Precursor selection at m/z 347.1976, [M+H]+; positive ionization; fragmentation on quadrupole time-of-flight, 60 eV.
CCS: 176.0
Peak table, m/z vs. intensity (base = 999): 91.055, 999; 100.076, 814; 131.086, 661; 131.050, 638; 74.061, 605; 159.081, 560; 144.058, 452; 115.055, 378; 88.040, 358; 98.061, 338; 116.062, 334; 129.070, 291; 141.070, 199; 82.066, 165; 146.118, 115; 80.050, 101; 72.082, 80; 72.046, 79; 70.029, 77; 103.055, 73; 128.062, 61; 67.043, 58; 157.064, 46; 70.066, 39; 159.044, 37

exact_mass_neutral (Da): 346.1893. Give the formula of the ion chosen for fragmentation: C19H27N2O4+. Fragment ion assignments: 159.081 C11H11O+, 144.058 C10H8O+, 131.086 C10H11+, 131.050 C9H7O+, 115.055 C9H7+, 100.076 C5H10NO+, 91.055 C7H7+, 74.061 C3H8NO+. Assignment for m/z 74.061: C3H8NO+. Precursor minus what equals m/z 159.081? C8H16N2O3. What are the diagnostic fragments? 100.076 = methylene-morpholinium. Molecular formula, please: C19H26N2O4. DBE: 8. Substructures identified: urea, benzene ring, morpholine, furan. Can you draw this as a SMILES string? CCOCC1CN(C(=O)NCCc2c(C)oc3ccccc23)CCO1.
